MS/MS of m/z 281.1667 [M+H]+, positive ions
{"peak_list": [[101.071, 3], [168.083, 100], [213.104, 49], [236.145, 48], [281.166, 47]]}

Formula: C15H21FN2O2
Neutral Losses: CH3NO (formamide (or NH3 + CO)) to 236.145
Smiles: C(CN(CC(N)=O)C1CCCC1)Oc1ccccc1F
Instrument: Bruker timsTOF Pro 2
Collision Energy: 20 eV
Ccs: 163.9
